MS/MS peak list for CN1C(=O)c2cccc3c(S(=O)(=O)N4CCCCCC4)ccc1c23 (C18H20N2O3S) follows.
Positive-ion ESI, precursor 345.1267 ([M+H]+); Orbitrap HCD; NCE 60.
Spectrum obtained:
mz=98.096 int=16 [C6H12N+]
mz=139.005 int=7
mz=154.065 int=5 [C11H8N+]
mz=155.060 int=4
mz=182.060 int=63 [C12H8NO+]
mz=183.068 int=7 [C12H9NO+]
mz=184.075 int=4
mz=186.055 int=10
mz=198.055 int=100
mz=200.071 int=45
mz=218.064 int=13 [C12H12NOS+]
